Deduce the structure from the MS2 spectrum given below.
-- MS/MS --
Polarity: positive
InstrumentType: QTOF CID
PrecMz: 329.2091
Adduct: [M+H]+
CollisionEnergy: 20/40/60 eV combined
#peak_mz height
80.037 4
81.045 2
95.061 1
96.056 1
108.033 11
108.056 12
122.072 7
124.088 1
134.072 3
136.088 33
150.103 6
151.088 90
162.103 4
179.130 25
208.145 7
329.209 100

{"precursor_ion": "C17H25N6O+", "fragments": "208.145 C11H18N3O+, 179.130 C9H15N4+, 151.088 C8H11N2O+, 136.088 C7H10N3+, 108.056 C5H6N3+", "formula": "C17H24N6O", "rdbe": "9", "groups": "amide, aniline nitrogen, pyrazole", "smiles": "CC(C)Cc1cc(C(=O)N2CCCN(c3cccnn3)CC2)[nH]n1"}
